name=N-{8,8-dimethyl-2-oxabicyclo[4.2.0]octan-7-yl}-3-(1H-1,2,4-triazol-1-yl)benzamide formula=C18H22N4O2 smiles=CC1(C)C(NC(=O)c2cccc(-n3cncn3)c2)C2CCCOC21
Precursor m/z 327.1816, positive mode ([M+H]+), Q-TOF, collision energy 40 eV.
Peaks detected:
69.070 4
77.039 7
79.055 6
90.035 8
91.055 8
93.070 18
95.086 8
97.065 19
105.070 2
117.045 9
119.085 2
121.102 6
139.113 9
144.056 45
145.040 2
172.051 100
189.079 8
243.124 8
327.185 3
